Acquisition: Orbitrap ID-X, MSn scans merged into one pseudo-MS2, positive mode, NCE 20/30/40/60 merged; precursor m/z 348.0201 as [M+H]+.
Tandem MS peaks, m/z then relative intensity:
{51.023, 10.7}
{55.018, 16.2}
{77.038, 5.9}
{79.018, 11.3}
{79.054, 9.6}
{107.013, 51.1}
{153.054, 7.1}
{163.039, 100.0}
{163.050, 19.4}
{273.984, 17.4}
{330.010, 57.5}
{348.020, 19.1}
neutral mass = 347.0131
candidate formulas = C15H10ClN3O3S (-0.9 ppm), C12H5N5O8 (-2.8 ppm), C16H2F5N3O (+2.9 ppm), C9H5F3N7O3P (-4.4 ppm); 58 CHNOPSFCl formulas within 5 ppm
formula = C15H10ClN3O3S
fragments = 330.010 C15H9ClN3O2S+, 273.984 C12H5ClN3OS+, 163.039 C9H7O3+, 107.013 C6H3O2+, 79.054 C6H7+, 79.018 C5H3O+, 77.038 C6H5+
neutral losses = H2O (water) to 330.010
groups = amide; benzene ring; aryl chloride
smiles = O=C(Nc1c(Cl)ccc2nsnc12)c1ccc2c(c1)OCCO2
name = N-(5-chloro-2,1,3-benzothiadiazol-4-yl)-2,3-dihydro-1,4-benzodioxine-6-carboxamide
